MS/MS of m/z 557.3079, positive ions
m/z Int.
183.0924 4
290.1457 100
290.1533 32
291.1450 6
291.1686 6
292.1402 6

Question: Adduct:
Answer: [2M+Na]+
Question: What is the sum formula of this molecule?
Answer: C13H21N3O3
Question: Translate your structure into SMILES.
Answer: COCC1CC(OC)CN1C(=O)Cc1ccn(C)n1
Question: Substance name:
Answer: 1-[(2S,4S)-4-methoxy-2-(methoxymethyl)pyrrolidin-1-yl]-2-(1-methyl-1H-pyrazol-3-yl)ethan-1-one
Question: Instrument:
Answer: Bruker timsTOF Pro 2
Question: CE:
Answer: 60 eV
Question: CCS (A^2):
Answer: 231.2
